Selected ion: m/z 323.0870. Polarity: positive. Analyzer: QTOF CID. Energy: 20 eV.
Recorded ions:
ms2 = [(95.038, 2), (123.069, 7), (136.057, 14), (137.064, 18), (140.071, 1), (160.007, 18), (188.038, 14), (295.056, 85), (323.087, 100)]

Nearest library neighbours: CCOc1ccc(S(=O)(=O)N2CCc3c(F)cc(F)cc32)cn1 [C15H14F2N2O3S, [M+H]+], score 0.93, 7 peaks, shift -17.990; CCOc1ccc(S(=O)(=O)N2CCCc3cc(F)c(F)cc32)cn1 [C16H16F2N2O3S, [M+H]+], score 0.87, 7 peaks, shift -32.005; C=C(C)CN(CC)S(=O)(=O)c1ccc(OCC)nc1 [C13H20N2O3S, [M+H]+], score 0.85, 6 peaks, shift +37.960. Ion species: [M+H]+. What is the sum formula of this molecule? C15H15FN2O3S. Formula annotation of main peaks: 295.056 C13H12FN2O3S+, 188.038 C7H10NO3S+, 160.007 C5H6NO3S+, 136.057 C8H7FN+. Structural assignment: CCOc1ccc(S(=O)(=O)N2CCc3ccc(F)cc32)cn1.
